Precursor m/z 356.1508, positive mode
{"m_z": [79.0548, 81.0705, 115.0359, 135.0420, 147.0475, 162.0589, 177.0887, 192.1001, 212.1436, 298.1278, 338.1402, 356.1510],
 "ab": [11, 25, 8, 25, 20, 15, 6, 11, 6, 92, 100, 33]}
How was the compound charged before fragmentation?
[M+H]+
Possible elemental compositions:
C17H22FNO6 (+1.1 ppm), C15H24F3NO3S (+1.8 ppm), C10H22F5N5OS (-8.4 ppm), C18H21N5OS (-8.9 ppm); 60 CHNOPSFCl formulas within 10 ppm
Composition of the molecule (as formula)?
C15H24F3NO3S
Fragment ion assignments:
338.1402 C15H23F3NO2S+, 135.0420 C6H6F3+, 81.0705 C6H9+
What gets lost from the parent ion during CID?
H2O (water) to 338.1402
Any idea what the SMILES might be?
O=S1(=O)CCC(O)(CN2CCC(C(F)(F)F)C3(CCC3)C2)CC1
Instrument:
Bruker timsTOF Pro 2
Which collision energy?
40 eV
CCS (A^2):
178.0
